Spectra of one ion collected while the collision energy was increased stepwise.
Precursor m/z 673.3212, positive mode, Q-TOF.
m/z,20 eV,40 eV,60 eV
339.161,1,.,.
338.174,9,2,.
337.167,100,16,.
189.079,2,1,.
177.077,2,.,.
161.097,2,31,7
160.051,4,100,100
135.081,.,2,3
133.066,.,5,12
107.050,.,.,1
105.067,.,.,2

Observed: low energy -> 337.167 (C19H21N4O2+) base peak; high energy -> 160.051 (C8H6N3O+) base peak.
Q: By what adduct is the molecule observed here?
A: [2M+H]+
Q: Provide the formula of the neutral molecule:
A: C19H20N4O2
Q: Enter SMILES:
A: O=C(NC1CC1c1ccc(OCC)cc1)c1c(C)nn2cccnc12
